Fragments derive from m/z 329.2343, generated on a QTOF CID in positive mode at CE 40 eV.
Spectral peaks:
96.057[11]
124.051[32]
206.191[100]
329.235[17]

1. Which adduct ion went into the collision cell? [M+H]+
2. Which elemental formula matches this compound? C19H28N4O
3. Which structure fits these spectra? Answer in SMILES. C1CN(C(=O)CCc2nnc[nH]2)CCC12C1CC3CC(C1)CC2C3
